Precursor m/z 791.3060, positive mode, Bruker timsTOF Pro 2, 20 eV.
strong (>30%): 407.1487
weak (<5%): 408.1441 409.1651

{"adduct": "[2M+Na]+", "formula": "C23H20N4O2", "fragments": "407.1487 C23H20N4NaO2+", "rdbe": "16"}
